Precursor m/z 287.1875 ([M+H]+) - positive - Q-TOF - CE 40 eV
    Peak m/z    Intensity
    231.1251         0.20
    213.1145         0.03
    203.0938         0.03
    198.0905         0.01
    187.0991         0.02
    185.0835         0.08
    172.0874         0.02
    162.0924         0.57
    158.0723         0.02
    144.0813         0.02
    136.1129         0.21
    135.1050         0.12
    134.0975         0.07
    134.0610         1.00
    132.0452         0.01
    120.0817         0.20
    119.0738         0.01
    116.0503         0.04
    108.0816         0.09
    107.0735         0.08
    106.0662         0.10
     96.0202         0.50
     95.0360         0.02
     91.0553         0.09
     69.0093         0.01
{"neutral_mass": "286.1794", "formula": "C16H22N4O", "rdbe": "8", "groups": "amide, benzene ring", "smiles": "N(CC)(C(=O)c1ncn(C(C)(C)C)n1)c1ccccc1C"}
